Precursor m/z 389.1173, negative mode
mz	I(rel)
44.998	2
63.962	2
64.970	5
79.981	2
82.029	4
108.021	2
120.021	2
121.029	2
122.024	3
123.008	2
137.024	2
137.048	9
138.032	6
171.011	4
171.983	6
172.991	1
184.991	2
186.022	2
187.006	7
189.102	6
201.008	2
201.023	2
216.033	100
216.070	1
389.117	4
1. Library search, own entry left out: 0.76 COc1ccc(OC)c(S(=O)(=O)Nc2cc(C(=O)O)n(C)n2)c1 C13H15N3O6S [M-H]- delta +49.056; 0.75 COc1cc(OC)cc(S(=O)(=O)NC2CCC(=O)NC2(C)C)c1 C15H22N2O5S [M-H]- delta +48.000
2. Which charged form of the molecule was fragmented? [M-H]-
3. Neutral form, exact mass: 390.1249
4. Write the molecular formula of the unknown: C19H22N2O5S
5. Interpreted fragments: 216.033 C8H10NO4S-; 189.102 C11H13N2O-; 187.006 C7H7O4S-
6. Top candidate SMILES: c1cccc(N2CC(CNS(=O)(=O)c3cc(OC)ccc3OC)CC2=O)c1
7. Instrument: Orbitrap ID-X
8. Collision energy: NCE 45%
